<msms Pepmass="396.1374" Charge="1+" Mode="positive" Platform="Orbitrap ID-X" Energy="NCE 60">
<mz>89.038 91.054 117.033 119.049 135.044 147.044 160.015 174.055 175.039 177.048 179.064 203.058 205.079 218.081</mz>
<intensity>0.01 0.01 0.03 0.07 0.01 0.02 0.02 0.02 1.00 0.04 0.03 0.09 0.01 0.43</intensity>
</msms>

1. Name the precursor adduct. [M+H]+
2. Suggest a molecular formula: C21H21N3O3S
3. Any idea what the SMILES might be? COc1cccc2cc(C(=O)NCCn3nc(C)c(-c4ccsc4)c3C)oc12
